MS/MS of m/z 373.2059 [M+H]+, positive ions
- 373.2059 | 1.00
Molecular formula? C20H28N4OS
Which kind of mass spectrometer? Orbitrap ID-X
Collision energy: 20% (normalized)
